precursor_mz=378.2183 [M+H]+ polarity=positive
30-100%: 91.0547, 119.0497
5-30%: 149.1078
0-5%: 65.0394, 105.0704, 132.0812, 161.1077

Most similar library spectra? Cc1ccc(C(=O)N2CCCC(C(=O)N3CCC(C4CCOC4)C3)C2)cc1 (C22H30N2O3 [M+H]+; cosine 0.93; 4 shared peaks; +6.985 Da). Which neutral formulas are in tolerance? C20H28FN3O3 (-1.2 ppm), C23H27N3O2 (+1.8 ppm), C15H31F4N3OS (-3.6 ppm); 43 CHNOPSFCl formulas within 10 ppm. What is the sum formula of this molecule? C23H27N3O2. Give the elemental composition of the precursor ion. C23H28N3O2+. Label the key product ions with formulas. 149.1078 C9H13N2+; 132.0812 C9H10N+; 119.0497 C8H7O+; 91.0547 C7H7+. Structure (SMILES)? Cc1ccc(C(=O)N2CCCC(C(=O)Nc3cc4c(cn3)CCCC4)C2)cc1. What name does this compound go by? 1-(4-methylbenzoyl)-N-(5,6,7,8-tetrahydroisoquinolin-3-yl)piperidine-3-carboxamide. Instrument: Bruker timsTOF Pro 2. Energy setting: 60 eV. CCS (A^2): 197.2.
